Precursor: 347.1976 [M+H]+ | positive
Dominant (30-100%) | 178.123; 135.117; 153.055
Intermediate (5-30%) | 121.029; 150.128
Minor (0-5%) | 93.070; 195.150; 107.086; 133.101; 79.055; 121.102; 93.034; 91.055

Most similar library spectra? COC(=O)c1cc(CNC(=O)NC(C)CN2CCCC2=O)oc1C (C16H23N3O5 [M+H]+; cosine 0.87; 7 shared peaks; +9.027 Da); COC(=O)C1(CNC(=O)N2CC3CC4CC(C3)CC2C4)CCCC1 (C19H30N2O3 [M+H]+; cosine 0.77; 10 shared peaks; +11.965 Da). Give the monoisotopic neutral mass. 346.1893. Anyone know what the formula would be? C19H26N2O4. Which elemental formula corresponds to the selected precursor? C19H27N2O4+. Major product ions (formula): 178.123 C11H16NO+; 153.055 C8H9O3+; 150.128 C10H16N+; 135.117 C10H15+; 121.029 C7H5O2+. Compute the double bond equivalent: 8. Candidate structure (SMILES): COC(=O)c1cc(CNC(=O)N2CC3CC4CC(C3)CC2C4)oc1C. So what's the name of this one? methyl 5-[({4-azatricyclo[4.3.1.1,3,8]undecane-4-carbonyl}amino)methyl]-2-methylfuran-3-carboxylate. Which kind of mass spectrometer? Bruker timsTOF Pro 2. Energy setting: 40 eV. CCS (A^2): 188.3.
